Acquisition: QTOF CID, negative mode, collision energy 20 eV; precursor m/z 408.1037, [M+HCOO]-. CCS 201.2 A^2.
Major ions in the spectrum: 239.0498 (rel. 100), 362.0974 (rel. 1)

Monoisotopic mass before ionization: 363.1053
Identify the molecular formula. C17H18FN3O3S
Groups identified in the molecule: amide, lactam, methoxy, benzene ring, thiazole, aryl fluoride
Write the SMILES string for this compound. COCc1nc(CNC(=O)C2CC(=O)N(c3ccccc3F)C2)cs1
